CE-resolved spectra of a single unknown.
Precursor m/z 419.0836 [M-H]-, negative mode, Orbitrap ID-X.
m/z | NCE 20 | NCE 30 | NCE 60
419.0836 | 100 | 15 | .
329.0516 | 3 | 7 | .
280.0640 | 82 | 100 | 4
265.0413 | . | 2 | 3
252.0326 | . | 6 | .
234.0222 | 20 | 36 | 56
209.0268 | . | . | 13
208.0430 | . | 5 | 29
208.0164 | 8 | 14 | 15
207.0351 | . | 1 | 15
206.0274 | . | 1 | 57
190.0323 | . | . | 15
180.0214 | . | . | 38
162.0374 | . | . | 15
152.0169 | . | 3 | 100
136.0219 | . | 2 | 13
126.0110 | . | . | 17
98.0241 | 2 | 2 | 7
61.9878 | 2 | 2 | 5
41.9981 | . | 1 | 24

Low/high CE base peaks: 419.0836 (C20H20ClN2O4S-) / 152.0169 (C7H6NOS-).
Give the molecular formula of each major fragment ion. 280.0640 C13H14NO4S-, 234.0222 C11H8NO3S-, 209.0268 C10H9O3S-, 208.0430 C10H10NO2S-, 208.0164 C10H7ClNO2-, 206.0274 C10H8NO2S-, 190.0323 C10H8NOS-, 180.0214 C9H7ClNO-. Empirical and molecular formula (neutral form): C20H21ClN2O4S. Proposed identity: ethyl 2-({[1-(4-chlorophenyl)-5-oxopyrrolidin-3-yl]carbonyl}amino)-4,5-dimethylthiophene-3-carboxylate. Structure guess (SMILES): C(=O)(Nc1sc(C)c(C)c1C(=O)OCC)C1CC(=O)N(c2ccc(Cl)cc2)C1.
